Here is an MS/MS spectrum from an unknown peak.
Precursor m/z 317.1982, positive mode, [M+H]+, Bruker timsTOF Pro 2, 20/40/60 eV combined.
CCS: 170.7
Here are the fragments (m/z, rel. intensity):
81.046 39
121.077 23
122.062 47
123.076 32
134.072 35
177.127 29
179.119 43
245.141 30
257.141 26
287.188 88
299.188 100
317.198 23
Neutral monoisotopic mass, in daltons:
316.1899
Assign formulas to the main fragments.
299.188 C17H23N4O+; 287.188 C16H23N4O+; 122.062 C7H8NO+
What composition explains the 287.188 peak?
C16H23N4O+
Give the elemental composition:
C17H24N4O2
Which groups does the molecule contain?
methoxy, secondary amine, pyridine, pyrazole
Structure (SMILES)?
COc1cccc(CNC2CCOC2c2ccnn2C(C)C)n1
